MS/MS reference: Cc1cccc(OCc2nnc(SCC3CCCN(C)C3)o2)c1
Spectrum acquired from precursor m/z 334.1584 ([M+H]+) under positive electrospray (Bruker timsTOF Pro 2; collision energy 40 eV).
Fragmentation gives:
m/z | 84.082 | 96.082 | 97.089 | 98.097 | 110.097 | 112.113 | 144.085 | 187.091
intensity | 5 | 3 | 7 | 5 | 13 | 47 | 100 | 18
ann | C5H10N+ | C6H10N+ | C6H11N+ | C6H12N+ | C7H12N+ | C7H14N+ | C7H14NS+ | C8H15N2OS+
CCS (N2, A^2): 171.0
